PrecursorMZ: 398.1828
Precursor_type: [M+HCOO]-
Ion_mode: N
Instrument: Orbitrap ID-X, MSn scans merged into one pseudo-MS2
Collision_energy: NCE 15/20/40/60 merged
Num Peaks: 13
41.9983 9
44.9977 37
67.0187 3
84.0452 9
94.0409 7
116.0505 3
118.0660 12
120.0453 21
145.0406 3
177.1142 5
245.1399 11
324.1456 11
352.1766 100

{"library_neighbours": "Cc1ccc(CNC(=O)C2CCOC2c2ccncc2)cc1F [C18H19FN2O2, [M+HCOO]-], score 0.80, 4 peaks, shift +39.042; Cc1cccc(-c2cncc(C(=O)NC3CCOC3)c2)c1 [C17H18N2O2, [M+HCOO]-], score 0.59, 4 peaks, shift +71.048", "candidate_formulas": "C16H27ClF3N3 (+0.1 ppm), C19H31NOS2 (-0.3 ppm), C19H23N5O2 (-1.6 ppm), C16H24FN5O3 (-4.9 ppm); 18 CHNOPSFCl formulas within 5 ppm", "formula": "C19H23N5O2", "fragments": "352.1766 C19H22N5O2-; 324.1456 C17H18N5O2-; 245.1399 C13H17N4O-; 120.0453 C7H6NO-; 118.0660 C8H8N-", "neutral_losses": "CH2O2 (formic acid from the adduct) to 352.1766", "diagnostic_ions": "41.9983 = cyanate", "rdbe": "11", "groups": "amide; pyridine; piperidine", "smiles": "O=C(NC1CCCN(c2cccnn2)C1)C1CCOC1c1cccnc1"}
